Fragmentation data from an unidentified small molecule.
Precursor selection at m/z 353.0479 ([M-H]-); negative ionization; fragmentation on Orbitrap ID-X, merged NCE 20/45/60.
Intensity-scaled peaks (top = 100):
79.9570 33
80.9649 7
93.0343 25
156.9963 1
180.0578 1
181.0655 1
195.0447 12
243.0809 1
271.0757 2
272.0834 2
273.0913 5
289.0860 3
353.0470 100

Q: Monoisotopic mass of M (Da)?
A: 354.0562
Q: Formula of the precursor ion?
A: C19H13O5S-
Q: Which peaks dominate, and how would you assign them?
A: 195.0447 C13H7O2-; 93.0343 C6H5O-; 79.9570 O3S-
Q: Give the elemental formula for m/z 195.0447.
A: C13H7O2-
Q: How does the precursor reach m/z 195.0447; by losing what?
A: C6H6O3S
Q: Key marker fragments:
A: 79.9570 = SO3 radical anion
Q: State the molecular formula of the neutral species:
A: C19H14O5S
Q: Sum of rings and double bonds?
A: 13
Q: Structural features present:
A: ketone; phenol; sulfonic acid; benzene ring
Q: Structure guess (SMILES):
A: C1=CC(=O)C=CC1=C(c1ccc(O)cc1)c1ccccc1S(=O)(=O)O
